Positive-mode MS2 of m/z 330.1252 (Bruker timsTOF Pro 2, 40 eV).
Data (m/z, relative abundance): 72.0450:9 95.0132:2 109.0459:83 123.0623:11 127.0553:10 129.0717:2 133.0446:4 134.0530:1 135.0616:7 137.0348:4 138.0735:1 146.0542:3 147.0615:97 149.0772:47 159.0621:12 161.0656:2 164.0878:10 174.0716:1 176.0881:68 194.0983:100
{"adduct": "[M+H]+", "precursor_ion": "C17H17FN3O3+", "fragments": "194.0983 C11H13FNO+, 176.0881 C11H11FN+, 149.0772 C10H10F+, 147.0615 C10H8F+, 109.0459 C7H6F+", "formula": "C17H16FN3O3", "smiles": "OC1CC(c2cccc(F)c2)N(Cc2nnc(-c3ccco3)o2)C1"}
